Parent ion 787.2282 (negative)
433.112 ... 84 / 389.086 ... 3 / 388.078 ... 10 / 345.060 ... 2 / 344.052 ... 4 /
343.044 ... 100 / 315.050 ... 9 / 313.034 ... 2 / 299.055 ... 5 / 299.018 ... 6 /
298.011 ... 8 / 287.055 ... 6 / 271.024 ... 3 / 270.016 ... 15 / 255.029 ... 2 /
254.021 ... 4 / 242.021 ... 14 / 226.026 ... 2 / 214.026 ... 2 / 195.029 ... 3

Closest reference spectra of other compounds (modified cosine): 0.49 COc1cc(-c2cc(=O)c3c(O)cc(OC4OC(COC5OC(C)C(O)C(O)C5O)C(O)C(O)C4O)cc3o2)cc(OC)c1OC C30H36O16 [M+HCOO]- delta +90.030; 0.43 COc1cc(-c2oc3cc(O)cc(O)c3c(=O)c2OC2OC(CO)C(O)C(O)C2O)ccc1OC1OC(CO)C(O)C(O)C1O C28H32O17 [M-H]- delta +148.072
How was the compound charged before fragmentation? [M+HCOO]-
Deduce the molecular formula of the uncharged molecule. C33H42O19
Class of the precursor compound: Flavonoids / Flavonoid glycosides
Write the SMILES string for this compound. CC1OC(OCC2OC(Oc3c(-c4ccc(OCCO)c(OCCO)c4)oc4cc(OCCO)cc(O)c4c3=O)C(O)C(O)C2O)C(O)C(O)C1O
Proper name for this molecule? Troxerutin
MS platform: Orbitrap ID-X, MSn scans merged into one pseudo-MS2
CE: NCE 15/20/40/60 merged
